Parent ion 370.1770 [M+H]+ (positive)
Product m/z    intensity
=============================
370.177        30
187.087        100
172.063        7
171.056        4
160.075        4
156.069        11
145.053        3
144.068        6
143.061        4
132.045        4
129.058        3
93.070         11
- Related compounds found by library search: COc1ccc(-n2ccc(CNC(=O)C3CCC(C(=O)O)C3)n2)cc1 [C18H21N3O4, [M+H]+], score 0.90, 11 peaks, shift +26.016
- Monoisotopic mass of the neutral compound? 369.1689
- Empirical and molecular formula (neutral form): C20H23N3O4
- Major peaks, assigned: 187.087 C11H11N2O+; 172.063 C10H8N2O+; 156.069 C10H8N2+; 144.068 C9H8N2+; 93.070 C7H9+
- Loss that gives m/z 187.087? C9H13NO3
- Top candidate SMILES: C1CC2(C(=O)O)CCC1(C(=O)NCc1ccn(-c3ccc(OC)cc3)n1)C2
- MS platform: Bruker timsTOF Pro 2
- Collision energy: stepped 20/40/60 eV
- CCS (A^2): 196.2
